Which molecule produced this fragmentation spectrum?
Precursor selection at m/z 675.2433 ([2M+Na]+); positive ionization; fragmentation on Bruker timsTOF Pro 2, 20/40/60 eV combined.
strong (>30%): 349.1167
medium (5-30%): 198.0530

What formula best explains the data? C18H18N2O4. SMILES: NC(=O)c1cccc(COC(=O)c2cc3c([nH]c2=O)CCCC3)c1.
